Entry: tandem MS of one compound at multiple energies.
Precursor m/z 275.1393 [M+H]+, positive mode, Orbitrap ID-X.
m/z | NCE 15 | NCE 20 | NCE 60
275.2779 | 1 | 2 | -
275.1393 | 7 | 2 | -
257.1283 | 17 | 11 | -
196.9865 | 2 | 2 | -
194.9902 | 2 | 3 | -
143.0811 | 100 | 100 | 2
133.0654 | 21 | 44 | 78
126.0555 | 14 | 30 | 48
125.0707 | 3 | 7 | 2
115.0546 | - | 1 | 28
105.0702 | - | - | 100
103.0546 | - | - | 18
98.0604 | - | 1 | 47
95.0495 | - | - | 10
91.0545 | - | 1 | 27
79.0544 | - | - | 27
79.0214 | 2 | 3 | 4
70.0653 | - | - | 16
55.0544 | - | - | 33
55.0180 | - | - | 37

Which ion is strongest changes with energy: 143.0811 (C6H11N2O2+) at the low end, 105.0702 (C8H9+) at the high end.
FORMULA	C15H18N2O3
SMILES	O=C1CC(C(=O)NC2c3ccccc3CC2O)CCN1
